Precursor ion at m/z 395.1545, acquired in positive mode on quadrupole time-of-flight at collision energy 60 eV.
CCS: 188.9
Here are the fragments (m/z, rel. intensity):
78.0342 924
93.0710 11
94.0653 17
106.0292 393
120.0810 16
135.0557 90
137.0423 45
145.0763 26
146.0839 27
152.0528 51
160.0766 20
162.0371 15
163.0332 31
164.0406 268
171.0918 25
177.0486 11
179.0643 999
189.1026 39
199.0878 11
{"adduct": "[M+H]+", "formula": "C21H22N4O2S", "groups": "amide, benzene ring, pyridine, piperidine, thiazole", "smiles": "Cc1cc(C)c2nc(NC(=O)C3CCN(C(=O)c4ccccn4)CC3)sc2c1"}
